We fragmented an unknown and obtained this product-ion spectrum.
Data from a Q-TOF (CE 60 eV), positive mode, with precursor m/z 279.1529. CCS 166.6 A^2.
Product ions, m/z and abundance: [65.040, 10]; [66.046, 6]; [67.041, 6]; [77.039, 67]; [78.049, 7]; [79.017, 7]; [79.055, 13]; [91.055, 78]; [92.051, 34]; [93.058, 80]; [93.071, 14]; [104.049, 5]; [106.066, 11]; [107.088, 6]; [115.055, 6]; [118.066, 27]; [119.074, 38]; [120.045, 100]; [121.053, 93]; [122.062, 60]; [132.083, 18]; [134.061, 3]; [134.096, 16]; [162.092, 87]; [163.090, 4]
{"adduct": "[M+H-H2O]+", "precursor_ion": "C15H23N2OS+", "formula": "C15H24N2O2S", "smiles": "CSC(CO)C(C)NC(=O)c1cc(C)n(C2CC2)c1C", "name": "1-cyclopropyl-N-[4-hydroxy-3-(methylsulfanyl)butan-2-yl]-2,5-dimethyl-1H-pyrrole-3-carboxamide"}
